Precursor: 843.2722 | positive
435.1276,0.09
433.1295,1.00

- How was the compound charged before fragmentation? [2M+Na]+
- Give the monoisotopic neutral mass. 410.1413
- What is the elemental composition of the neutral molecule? C21H22N4O3S
- What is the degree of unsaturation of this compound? 13
- Instrument: Bruker timsTOF Pro 2
- Which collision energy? 60 eV
- CCS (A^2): 266.3
